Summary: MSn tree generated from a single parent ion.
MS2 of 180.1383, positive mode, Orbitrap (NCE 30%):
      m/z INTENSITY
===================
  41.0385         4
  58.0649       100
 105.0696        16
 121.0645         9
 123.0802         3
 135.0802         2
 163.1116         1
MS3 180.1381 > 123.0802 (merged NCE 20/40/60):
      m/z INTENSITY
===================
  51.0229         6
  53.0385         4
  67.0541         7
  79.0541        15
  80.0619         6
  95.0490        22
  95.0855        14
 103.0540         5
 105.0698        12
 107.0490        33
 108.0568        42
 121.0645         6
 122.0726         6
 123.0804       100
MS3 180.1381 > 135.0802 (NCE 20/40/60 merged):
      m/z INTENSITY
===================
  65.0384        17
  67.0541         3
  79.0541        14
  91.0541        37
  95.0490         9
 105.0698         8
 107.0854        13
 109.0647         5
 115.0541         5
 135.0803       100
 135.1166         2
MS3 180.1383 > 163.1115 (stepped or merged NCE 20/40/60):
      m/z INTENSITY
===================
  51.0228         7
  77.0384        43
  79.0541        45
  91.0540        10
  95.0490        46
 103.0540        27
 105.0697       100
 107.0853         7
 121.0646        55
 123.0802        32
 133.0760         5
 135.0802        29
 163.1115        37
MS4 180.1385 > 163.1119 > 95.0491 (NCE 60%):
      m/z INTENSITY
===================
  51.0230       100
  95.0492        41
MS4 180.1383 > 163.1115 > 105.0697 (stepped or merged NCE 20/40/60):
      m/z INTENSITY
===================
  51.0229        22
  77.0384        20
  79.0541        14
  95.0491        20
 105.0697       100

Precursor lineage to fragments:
C11H18NO+ -(C3H7N)-> C8H11O+
C11H18NO+ -(C2H7N)-> C9H11O+
C11H18NO+ -(H3N)-> C11H15O+ -(C3H6O)-> C8H9+
Question: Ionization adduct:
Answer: [M+H]+
Question: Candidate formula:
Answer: C11H17NO
Question: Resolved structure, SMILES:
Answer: Cc1cccc(C)c1OCC(C)N
Question: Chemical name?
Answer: Mexiletine
